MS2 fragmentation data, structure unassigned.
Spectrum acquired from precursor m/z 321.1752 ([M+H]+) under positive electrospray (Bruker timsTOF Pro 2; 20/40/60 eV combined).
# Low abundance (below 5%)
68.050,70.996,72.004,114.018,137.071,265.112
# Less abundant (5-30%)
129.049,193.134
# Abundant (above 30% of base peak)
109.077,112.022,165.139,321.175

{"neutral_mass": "320.1671", "precursor_ion": "C16H25N4OS+", "fragments": "165.139 C10H17N2+, 112.022 C5H6NS+, 109.077 C6H9N2+", "formula": "C16H24N4OS", "smiles": "Cc1csc(CNC(=O)Cc2c(C)nn(CC(C)C)c2C)n1"}
